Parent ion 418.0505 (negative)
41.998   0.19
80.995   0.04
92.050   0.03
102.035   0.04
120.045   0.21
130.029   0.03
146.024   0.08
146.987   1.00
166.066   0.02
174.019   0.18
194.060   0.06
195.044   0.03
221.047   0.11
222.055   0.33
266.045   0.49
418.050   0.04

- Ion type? [M-H]-
- Neutral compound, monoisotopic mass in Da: 419.0592
- Formula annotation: C18H11F6NO4
- Annotate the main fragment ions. 146.987 C3F5O-, 120.045 C7H6NO-, 41.998 CNO-
- Functional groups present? lactone; amide; benzene ring; trifluoromethyl
- Name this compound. 4-(1,1,2,3,3,3-hexafluoropropoxy)-N-(1-oxo-1,3-dihydro-2-benzofuran-5-yl)benzamide
- What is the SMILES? O=C(Nc1ccc2c(c1)COC2=O)c1ccc(OC(F)(F)C(F)C(F)(F)F)cc1
- Instrument: Orbitrap ID-X, MSn scans merged into one pseudo-MS2
- CE: NCE 20/40/45/60 merged
